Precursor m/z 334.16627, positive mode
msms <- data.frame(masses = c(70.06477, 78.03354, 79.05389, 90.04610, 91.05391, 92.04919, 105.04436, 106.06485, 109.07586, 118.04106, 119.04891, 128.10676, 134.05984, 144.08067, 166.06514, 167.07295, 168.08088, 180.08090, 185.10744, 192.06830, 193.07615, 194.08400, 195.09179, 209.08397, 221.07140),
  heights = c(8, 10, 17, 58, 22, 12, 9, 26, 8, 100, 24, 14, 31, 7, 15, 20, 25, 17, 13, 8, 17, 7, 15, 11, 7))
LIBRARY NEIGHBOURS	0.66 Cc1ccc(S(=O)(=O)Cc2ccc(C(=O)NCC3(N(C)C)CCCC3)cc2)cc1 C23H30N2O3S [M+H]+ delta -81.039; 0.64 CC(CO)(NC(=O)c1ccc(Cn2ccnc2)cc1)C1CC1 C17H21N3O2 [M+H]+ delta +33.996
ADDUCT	[M+H]+
FORMULA	C19H19N5O
FRAGMENTS	168.08088 C12H10N+; 167.07295 C12H9N+; 134.05984 C8H8NO+; 119.04891 C8H7O+; 106.06485 C7H8N+; 91.05391 C7H7+; 90.04610 C7H6+; 79.05389 C6H7+
DIAGNOSTIC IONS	91.05391 = benzyl/tropylium
SMILES	Cc1cc(C)n(Cc2cccc(C(=O)NN=Cc3cccnc3)c2)n1
INSTRUMENT	Orbitrap ID-X
COLLISION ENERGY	60% (normalized)
